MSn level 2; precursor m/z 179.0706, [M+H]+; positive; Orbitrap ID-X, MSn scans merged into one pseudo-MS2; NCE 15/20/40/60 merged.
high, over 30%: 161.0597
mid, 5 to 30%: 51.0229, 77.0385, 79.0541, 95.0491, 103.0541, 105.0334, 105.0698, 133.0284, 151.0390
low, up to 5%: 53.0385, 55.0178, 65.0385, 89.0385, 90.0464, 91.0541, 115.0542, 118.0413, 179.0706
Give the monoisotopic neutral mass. 178.0630
Write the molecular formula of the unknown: C10H10O3
Indicative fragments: 105.0334 = benzoyl, 77.0385 = phenyl
Which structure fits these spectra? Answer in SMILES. CC1COc2c(C(=O)O)cccc21
